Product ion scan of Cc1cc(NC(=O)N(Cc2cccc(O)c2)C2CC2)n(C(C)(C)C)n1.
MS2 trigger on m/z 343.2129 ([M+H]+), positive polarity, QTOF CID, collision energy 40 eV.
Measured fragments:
77.039 5 C6H5+
79.055 2 C6H7+
107.050 100 C7H7O+
124.051 11 C5H6N3O+
164.108 2 C10H14NO+
204.114 8 C11H14N3O+
230.093 6 C12H12N3O2+
CCS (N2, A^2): 187.1
